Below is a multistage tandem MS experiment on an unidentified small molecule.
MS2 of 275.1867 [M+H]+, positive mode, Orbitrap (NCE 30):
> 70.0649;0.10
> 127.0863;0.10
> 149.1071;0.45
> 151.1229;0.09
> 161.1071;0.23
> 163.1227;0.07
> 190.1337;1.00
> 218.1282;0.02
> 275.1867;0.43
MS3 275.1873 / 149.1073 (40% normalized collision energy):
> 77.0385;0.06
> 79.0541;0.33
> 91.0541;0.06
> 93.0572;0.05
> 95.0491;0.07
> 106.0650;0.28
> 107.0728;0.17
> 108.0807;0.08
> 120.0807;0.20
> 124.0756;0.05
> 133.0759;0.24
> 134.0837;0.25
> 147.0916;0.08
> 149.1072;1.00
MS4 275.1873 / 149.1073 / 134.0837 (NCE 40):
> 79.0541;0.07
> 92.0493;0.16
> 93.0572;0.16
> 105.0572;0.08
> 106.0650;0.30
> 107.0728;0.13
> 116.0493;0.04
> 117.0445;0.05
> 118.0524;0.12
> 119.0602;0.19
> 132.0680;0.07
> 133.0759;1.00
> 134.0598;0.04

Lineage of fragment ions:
C15H23N4O+, minus C6H10N2O gives C9H13N2+, minus CH3 gives C8H10N2+
{"formula": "C15H22N4O", "smiles": "N(CC=C)C(=O)CN1CCc2ccnc(N(C)C)c2C1"}
